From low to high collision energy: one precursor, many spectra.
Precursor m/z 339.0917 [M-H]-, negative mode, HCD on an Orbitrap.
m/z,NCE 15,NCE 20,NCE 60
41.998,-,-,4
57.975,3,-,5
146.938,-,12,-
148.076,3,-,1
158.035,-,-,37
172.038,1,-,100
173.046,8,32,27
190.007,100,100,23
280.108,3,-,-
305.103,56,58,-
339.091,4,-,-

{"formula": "C17H16N4O2S", "smiles": "CCc1ccc(C(=O)NC(=S)Nc2ccc3[nH]c(=O)[nH]c3c2)cc1"}
